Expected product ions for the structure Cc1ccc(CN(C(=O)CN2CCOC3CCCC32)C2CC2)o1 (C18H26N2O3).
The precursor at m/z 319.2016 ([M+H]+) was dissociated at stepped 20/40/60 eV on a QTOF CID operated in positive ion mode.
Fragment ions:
x: [319.2018, 225.1604, 140.1078, 112.0763, 95.0497]
y: [17.6, 14.6, 27.4, 3.0, 100.0]
label: ["C18H27N2O3+", "C12H21N2O2+", "C8H14NO+", "C6H10NO+", "C6H7O+"]
